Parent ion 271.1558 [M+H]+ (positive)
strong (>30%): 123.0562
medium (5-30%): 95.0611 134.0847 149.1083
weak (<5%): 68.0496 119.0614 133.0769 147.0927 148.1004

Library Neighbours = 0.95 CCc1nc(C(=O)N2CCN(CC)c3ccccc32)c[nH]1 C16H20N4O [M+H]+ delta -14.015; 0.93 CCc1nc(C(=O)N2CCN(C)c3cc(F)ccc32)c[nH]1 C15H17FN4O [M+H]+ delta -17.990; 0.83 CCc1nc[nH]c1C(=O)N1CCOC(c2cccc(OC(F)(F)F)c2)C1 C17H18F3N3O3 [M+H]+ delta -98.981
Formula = C15H18N4O
Precursor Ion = C15H19N4O+
Fragments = 149.1083 C9H13N2+, 134.0847 C8H10N2+, 133.0769 C8H9N2+, 123.0562 C6H7N2O+, 95.0611 C5H7N2+
Smiles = CCc1nc(C(=O)N2CCN(C)c3ccccc32)c[nH]1
Instrument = Bruker timsTOF Pro 2
Collision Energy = 40 eV
Ccs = 165.3
